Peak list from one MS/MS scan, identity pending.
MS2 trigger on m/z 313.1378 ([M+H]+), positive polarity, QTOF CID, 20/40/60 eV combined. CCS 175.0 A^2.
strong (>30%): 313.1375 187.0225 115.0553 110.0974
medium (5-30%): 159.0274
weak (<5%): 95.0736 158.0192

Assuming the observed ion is [M+H]+, M is 313.1378 - 1.0073 = 312.1305 Da.
Mass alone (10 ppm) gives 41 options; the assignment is C18H20N2OS, error +2.8 ppm, RDBE 10.
With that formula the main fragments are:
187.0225 C11H7OS+, loss of C7H14N2
159.0274 C10H7S+, loss of C8H14N2O
110.0974 C7H12N+, loss of C11H9NOS
Pieces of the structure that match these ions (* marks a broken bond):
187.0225 *C(=O)c1cscc1-c1ccccc1
159.0274 *c1cscc1-c1ccccc1
110.0974 *C1CCN(C2CC2)C1
Result: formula C18H20N2OS, SMILES O=C(NC1CCN(C2CC2)C1)c1cscc1-c1ccccc1
